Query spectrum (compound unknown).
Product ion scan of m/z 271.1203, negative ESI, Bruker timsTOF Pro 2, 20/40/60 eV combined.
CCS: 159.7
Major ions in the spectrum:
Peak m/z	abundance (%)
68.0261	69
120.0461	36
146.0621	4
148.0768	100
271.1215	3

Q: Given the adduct [M-H]-, what is the neutral mass? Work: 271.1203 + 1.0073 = 272.1276 Da.
21 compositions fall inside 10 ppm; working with C14H16N4O2 (+0.9 ppm; RDBE 9).
Given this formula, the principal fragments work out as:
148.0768 C9H10NO-, loss of C5H5N3O
146.0621 C9H8NO-, loss of C5H7N3O
120.0461 C7H6NO-, loss of C7H9N3O
68.0261 C2H2N3-, loss of C12H13NO2
ID: CC(C(=O)N1CCCc2cccc(O)c21)n1cncn1  FORMULA: C14H16N4O2
Without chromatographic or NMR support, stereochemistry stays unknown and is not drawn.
